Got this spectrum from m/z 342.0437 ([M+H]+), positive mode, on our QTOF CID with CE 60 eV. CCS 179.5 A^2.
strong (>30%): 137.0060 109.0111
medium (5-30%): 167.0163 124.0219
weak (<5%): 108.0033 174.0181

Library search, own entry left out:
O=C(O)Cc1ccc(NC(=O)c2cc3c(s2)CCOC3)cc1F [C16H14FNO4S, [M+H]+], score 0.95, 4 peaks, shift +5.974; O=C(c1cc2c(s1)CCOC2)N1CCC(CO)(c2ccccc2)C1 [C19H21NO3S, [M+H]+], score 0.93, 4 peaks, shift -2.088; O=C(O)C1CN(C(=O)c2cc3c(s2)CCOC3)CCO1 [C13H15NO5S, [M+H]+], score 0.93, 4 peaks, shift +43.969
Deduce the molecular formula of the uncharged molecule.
C15H13F2NO2S2
Label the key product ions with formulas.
167.0163 C8H7O2S+; 137.0060 C7H5OS+; 124.0219 C6H6NS+; 109.0111 C6H5S+
Propose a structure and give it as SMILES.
O=C(Nc1ccc(SC(F)F)cc1)c1cc2c(s1)CCOC2
